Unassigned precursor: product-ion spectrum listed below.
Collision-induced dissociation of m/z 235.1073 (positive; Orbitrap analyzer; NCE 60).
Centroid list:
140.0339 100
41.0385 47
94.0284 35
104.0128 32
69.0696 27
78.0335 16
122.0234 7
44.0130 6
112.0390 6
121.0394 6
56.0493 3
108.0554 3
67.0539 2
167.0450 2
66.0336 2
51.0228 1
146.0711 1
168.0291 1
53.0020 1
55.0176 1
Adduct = [M+H]+
Neutral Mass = 234.1004
Precursor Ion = C12H15N2O3+
Fragments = 104.0128 C6H2NO+; 94.0284 C5H4NO+; 78.0335 C5H4N+; 69.0696 C5H9+; 41.0385 C3H5+
Formula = C12H14N2O3
Rdbe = 7
Groups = carboxylic acid, amide, pyridine
Smiles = n1c(C(=O)O)cccc1C(=O)NC1(C)CCC1
